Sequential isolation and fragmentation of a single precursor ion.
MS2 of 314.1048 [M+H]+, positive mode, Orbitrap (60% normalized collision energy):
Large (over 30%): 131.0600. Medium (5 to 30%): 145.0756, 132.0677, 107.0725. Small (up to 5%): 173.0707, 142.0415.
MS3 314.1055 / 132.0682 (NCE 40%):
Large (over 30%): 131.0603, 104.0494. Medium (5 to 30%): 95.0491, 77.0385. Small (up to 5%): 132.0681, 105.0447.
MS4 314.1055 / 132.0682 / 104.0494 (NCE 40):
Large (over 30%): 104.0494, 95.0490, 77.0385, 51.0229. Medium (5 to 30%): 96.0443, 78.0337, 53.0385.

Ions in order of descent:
C17H17ClN3O+, minus C9H9ClNO gives C8H8N2+, minus CH2N gives C7H6N+
FORMULA: C17H16ClN3O
SMILES: Cc1ccc(NC(=O)CCc2ccc3nc[nH]c3c2)cc1Cl
NAME: 3-(1H-1,3-BENZODIAZOL-5-YL)-N-(3-CHLORO-4-METHYLPHENYL)PROPANAMIDE
